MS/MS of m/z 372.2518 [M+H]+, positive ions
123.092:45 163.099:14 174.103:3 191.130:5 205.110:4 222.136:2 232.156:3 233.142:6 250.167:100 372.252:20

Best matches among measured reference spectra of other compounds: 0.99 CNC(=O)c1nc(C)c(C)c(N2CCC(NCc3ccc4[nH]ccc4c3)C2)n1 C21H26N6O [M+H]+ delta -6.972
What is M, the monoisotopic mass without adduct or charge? 371.2434
Possible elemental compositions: C19H29N7O (+3.1 ppm), C21H35F2NS (-3.5 ppm), C12H34N7O4P (+9.5 ppm); 25 CHNOPSFCl formulas within 10 ppm
Molecular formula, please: C19H29N7O
Structure, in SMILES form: CNC(=O)c1nc(C)c(C)c(N2CCC(NC(C)c3cc(C)n(C)n3)C2)n1
Which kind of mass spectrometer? Bruker timsTOF Pro 2
CE: stepped 20/40/60 eV
CCS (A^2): 194.3
